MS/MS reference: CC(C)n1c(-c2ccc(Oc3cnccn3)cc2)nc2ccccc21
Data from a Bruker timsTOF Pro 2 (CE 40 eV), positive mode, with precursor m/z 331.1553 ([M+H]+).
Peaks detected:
Large, over 30%: 261.114 [C16H13N4+]	289.109 [C17H13N4O+]. Medium, 5 to 30%: 234.103. Small, up to 5%: 92.050	194.084 [C13H10N2+]	220.088.
